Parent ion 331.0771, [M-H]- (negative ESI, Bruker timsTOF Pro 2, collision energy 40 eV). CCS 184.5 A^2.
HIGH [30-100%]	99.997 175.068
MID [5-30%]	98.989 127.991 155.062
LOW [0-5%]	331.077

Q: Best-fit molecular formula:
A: C16H14ClFN4O
Q: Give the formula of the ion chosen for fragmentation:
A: C16H13ClFN4O-
Q: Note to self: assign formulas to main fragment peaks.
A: 175.068 C10H8FN2-, 155.062 C10H7N2-, 127.991 C5H3ClNO-, 99.997 C4H3ClN-, 98.989 C4H2ClN-
Q: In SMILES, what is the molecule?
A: Cc1nccn1-c1ccc(CNC(=O)c2cc(Cl)c[nH]2)cc1F
